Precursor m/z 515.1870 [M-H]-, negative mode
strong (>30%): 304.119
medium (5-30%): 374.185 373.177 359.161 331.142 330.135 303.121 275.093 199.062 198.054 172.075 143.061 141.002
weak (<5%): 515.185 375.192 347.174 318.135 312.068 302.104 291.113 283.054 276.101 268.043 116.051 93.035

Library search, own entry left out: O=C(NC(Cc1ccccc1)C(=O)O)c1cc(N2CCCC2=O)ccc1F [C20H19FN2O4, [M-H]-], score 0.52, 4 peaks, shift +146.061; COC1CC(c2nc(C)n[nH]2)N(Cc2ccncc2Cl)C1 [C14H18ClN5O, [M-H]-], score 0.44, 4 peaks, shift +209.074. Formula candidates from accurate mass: C27H28N6O3S (-0.2 ppm), C13H31F3N8O8S (+1.0 ppm), C16H33FN8O6S2 (-1.1 ppm), C16H37Cl2F2N6O4P (-3.1 ppm); 201 CHNOPSFCl formulas within 5 ppm. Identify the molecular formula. C27H28N6O3S. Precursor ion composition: C27H27N6O3S-. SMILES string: CN1CCN(c2ccc(C(=O)Nc3cc(-c4cccc(NS(=O)(=O)c5ccccc5)c4)[nH]n3)cc2)CC1. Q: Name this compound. bpr1j-097. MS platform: Orbitrap ID-X. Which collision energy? NCE 60.
